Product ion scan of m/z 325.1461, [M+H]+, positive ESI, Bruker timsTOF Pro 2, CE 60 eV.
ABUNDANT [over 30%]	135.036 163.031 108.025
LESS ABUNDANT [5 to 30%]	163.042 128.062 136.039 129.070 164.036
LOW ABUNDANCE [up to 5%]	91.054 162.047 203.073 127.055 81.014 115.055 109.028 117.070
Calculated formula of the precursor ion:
C18H18FN4O+
State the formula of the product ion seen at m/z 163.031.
C8H4FN2O+
What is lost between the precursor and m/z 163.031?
C10H14N2
From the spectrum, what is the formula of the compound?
C18H17FN4O
Structural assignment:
NC1CN(C(=O)c2cc(F)cc3[nH]cnc23)CC1c1ccccc1
